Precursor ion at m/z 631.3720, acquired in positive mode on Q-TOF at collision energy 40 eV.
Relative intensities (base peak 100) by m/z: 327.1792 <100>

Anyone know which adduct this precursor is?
[2M+Na]+
Assigned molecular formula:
C16H24N4O2
Calculated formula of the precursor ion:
C32H48N8NaO4+
